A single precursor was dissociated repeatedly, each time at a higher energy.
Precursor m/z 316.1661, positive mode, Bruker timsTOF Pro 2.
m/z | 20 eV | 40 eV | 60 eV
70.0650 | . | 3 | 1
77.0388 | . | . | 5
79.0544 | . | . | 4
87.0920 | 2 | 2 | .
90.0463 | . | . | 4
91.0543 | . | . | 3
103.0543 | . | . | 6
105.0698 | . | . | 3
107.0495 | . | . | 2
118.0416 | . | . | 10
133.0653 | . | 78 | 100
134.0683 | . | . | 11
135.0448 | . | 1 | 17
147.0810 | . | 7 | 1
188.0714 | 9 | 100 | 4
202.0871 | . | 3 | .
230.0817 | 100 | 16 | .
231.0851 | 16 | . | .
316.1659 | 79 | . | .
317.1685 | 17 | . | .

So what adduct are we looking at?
[M+H]+
Identify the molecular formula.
C17H21N3O3
Compound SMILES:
COc1ccc(-c2cnc(CCC(=O)N3CCC(N)C3)o2)cc1
